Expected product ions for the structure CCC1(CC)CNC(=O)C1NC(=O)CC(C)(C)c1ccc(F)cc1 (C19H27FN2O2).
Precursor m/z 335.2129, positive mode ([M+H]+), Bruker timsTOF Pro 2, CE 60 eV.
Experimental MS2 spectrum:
strong (>30%): 100.112 [C6H14N+] 109.045 [C7H6F+]
medium (5-30%): 137.076 [C9H10F+]
weak (<5%): 83.029 97.045 [C6H6F+] 111.092 [C6H11N2+] 140.107 [C8H14NO+]
Ion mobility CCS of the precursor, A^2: 173.3
